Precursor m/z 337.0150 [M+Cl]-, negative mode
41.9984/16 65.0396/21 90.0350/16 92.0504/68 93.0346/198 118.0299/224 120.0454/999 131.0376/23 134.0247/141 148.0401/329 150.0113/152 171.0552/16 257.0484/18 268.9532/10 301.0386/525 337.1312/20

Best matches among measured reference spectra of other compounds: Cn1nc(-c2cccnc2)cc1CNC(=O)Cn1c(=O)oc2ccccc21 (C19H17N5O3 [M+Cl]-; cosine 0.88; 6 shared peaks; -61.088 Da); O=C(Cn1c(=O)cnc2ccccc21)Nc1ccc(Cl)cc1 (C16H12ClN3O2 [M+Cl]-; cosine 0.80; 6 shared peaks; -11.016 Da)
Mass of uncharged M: 302.0458
What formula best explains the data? C15H11ClN2O3
Main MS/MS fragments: 301.0386 C15H10ClN2O3-, 150.0113 C8H5ClN-, 148.0401 C8H6NO2-, 120.0454 C7H6NO-, 118.0299 C7H4NO-
Write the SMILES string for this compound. O=C(Cn1c(=O)oc2ccccc21)Nc1ccc(Cl)cc1
MS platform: Orbitrap ID-X, MSn scans merged into one pseudo-MS2
CE: merged NCE 15/20/40/60
